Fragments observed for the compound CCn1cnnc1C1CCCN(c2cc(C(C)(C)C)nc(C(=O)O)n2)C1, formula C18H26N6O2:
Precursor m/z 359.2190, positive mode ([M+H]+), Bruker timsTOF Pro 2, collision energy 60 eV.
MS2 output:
s, above 30% of base peak: 218.1656 [C13H20N3+] / 203.1414 / 202.1344 [C12H16N3+] / 190.1342 [C11H16N3+] / 164.1187 [C9H14N3+] / 136.0874 [C7H10N3+]
m, 5-30%: 299.1986 [C16H23N6+] / 188.1185 [C11H14N3+] / 175.1112 / 150.1029 [C8H12N3+] / 122.0733 [C6H8N3+] / 121.0640
